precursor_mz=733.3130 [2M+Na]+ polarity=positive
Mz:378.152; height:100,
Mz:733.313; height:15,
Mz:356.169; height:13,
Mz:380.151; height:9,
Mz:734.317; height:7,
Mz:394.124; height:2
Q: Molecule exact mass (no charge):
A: 355.1617
Q: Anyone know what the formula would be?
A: C18H26FNO3S
Q: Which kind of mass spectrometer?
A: Bruker timsTOF Pro 2
Q: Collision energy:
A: 20 eV
Q: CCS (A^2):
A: 268.7
